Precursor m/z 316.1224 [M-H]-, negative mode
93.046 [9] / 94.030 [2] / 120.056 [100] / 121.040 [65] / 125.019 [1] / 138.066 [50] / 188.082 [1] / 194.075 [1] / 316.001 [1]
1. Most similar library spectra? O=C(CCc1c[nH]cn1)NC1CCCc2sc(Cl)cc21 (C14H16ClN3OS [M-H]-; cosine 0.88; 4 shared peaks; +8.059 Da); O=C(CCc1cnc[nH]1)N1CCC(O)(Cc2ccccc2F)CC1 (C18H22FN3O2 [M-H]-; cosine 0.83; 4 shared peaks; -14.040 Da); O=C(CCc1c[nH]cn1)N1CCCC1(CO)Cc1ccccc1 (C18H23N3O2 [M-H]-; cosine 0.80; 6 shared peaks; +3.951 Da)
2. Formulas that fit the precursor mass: C17H20ClN3O (+0.6 ppm), C11H21F2NO7 (+3.4 ppm), C10H14F3N9 (-8.7 ppm); 43 CHNOPSFCl formulas within 10 ppm
3. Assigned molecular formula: C17H20ClN3O
4. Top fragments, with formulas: 138.066 C6H8N3O-; 121.040 C6H5N2O-; 120.056 C6H6N3-; 93.046 C5H5N2-
5. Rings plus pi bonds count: 9
6. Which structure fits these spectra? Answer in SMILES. O=C(CCc1c[nH]cn1)N1CCCC1Cc1ccccc1Cl
7. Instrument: Bruker timsTOF Pro 2
8. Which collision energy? 40 eV
9. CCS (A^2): 173.0
